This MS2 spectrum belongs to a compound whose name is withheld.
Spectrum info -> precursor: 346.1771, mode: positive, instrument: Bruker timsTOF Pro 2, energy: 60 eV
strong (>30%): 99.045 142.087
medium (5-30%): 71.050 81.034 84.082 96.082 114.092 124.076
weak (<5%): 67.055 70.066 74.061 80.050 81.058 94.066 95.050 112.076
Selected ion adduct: [M+H]+. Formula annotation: C18H23N3O4. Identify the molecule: 1-[2-(2,2-dimethyl-3-oxo-1,2,3,4-tetrahydroquinoxalin-1-yl)-2-oxoethyl]piperidine-3-carboxylic acid. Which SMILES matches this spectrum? CC1(C)C(=O)Nc2ccccc2N1C(=O)CN1CCCC(C(=O)O)C1.
